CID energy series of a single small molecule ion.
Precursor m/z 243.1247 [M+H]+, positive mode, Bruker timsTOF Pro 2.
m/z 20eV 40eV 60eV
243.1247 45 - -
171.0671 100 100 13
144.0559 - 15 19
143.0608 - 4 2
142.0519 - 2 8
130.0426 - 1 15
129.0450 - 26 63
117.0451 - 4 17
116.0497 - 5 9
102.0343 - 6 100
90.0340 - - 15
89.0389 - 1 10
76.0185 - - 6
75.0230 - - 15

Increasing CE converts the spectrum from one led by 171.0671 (C9H7N4+) to one led by 102.0343 (C7H4N+).
- Fragment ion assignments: 171.0671 C9H7N4+, 144.0559 C8H6N3+, 129.0450 C8H5N2+, 102.0343 C7H4N+, 75.0230 C6H3+
- What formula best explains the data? C13H14N4O
- Inferred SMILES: CC(C)(O)Cn1ncnc1-c1cccc(C#N)c1
- Name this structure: 3-[1-(2-hydroxy-2-methylpropyl)-1H-1,2,4-triazol-5-yl]benzonitrile
